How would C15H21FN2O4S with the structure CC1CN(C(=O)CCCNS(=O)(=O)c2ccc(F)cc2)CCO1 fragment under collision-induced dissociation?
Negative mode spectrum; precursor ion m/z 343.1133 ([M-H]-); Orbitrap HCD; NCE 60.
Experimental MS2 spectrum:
over 30%: 174.0024 / 110.0406 / 158.9915
5 to 30%: 95.0297 [C6H4F-] / 79.9807 [H2NO2S-]
up to 5%: 111.0247 / 78.9729 [HNO2S-]
